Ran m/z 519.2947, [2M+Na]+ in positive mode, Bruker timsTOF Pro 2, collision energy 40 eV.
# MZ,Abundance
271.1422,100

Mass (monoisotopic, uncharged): 248.1525. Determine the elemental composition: C14H20N2O2.
